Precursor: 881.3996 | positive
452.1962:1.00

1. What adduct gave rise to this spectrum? [2M+Na]+
2. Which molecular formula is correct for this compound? C26H27N3O3
3. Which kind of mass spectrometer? Bruker timsTOF Pro 2
4. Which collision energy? 40 eV
5. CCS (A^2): 285.0
